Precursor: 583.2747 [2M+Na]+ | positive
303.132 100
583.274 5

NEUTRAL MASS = 280.1423
FORMULA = C14H20N2O4
FRAGMENTS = 303.132 C14H20N2NaO4+
INSTRUMENT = Bruker timsTOF Pro 2
COLLISION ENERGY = 20 eV
CCS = 216.9
